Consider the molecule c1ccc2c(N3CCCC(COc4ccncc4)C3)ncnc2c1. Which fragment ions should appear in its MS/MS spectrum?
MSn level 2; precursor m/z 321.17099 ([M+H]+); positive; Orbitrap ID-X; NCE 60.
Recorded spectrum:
#1 79.05378 : 40 "C6H7+"
#2 81.06942 : 73 "C6H9+"
#3 129.04427 : 70 "C8H5N2+"
#4 158.07083 : 173 "C9H8N3+"
#5 172.08653 : 1000 "C10H10N3+"
#6 184.08653 : 59 "C11H10N3+"
#7 198.10217 : 50 "C12H12N3+"
#8 226.13366 : 241 "C14H16N3+"
